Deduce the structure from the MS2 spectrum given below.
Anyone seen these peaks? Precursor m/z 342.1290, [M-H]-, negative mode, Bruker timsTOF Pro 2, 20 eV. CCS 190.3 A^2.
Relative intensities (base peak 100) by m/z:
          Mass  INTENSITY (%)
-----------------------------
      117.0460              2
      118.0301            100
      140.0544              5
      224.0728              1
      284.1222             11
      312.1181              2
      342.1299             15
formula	C18H21N3O2S
smiles	c1sc(C(C)NC(=O)COc2ccc(C#N)cc2)nc1C(C)(C)C
